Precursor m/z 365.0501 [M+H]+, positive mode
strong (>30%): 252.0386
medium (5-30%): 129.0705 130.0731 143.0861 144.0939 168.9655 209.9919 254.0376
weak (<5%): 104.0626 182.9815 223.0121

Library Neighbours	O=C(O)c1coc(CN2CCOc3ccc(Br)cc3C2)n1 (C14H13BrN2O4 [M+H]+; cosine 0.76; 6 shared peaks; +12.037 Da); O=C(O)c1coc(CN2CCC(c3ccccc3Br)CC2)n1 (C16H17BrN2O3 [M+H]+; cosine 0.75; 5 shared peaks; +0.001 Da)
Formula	C16H17BrN2O3
Fragments	252.0386 C12H15BrN+; 209.9919 C9H9BrN+; 168.9655 C7H6Br+; 144.0939 C11H12+; 129.0705 C10H9+
Smiles	CC1CC(c2ccc(Br)cc2)CN1Cc1nc(C(=O)O)co1
Instrument	Bruker timsTOF Pro 2
Collision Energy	40 eV
Ccs	179.1
